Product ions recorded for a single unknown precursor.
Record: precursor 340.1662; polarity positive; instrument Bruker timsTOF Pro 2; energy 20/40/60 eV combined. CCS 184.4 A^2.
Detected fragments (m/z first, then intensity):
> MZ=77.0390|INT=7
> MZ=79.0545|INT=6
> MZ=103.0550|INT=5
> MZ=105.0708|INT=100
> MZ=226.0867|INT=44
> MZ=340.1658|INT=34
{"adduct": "[M+H]+", "formula": "C19H21N3O3", "rdbe": "11", "groups": "amide, benzene ring, pyridine, pyrrolidine", "smiles": "Cc1cccc(Cn2cccc(C(=O)N3CCC(C(N)=O)C3)c2=O)c1", "name": "1-{1-[(3-methylphenyl)methyl]-2-oxo-1,2-dihydropyridine-3-carbonyl}pyrrolidine-3-carboxamide"}
